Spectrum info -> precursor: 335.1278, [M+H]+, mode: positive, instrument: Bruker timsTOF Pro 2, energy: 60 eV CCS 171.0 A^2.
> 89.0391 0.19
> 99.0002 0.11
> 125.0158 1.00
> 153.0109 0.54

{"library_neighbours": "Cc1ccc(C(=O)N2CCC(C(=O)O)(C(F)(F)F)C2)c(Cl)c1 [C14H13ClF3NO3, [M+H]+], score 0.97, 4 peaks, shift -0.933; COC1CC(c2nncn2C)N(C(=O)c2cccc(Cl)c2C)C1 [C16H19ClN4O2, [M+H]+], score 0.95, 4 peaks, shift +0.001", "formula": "C16H19ClN4O2", "diagnostic_ions": "125.0158 = chlorobenzyl", "smiles": "CCn1cnnc1C1CN(C(=O)c2cccc(C)c2Cl)CCO1"}
